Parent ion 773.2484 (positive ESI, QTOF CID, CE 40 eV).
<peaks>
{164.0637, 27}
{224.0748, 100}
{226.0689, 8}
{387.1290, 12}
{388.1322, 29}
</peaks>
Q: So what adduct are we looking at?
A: [2M+H]+
Q: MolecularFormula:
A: C19H19FN4O2S
Q: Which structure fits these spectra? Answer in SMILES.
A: CC(Nc1ncnc2c(F)cccc12)c1ccc(N2CCCS2(=O)=O)cc1
Q: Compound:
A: 2-(4-{1-[(8-fluoroquinazolin-4-yl)amino]ethyl}phenyl)-1lambda6,2-thiazolidine-1,1-dione
